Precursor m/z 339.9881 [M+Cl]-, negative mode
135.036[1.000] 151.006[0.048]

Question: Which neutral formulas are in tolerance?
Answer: C14H9ClFN3S (-0.9 ppm), C11H12FNO4S2 (-1.6 ppm), C8H10F3NO6S (+2.0 ppm), C11H4FN5O5 (-3.1 ppm), C10H12Cl2F3NO2 (-3.3 ppm); 29 CHNOPSFCl formulas within 5 ppm
Question: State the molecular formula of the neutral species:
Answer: C14H9ClFN3S
Question: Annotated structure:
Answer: Fc1ccc(Nc2nnc(-c3ccc(Cl)cc3)s2)cc1
Question: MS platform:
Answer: Orbitrap ID-X
Question: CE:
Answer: NCE 60
